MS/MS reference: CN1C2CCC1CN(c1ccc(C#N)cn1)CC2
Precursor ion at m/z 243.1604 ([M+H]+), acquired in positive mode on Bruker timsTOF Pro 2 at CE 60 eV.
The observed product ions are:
mass = 70.066; 76.019; 77.039; 98.097; 103.029; 105.045; 132.056; 156.056
Int. = 0.12; 0.23; 0.12; 0.12; 1.00; 0.18; 0.26; 0.16
ion = C4H8N+; C5H2N+; C6H5+; C6H12N+; C6H3N2+; C6H5N2+; C7H6N3+; C9H6N3+
CCS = 157.1
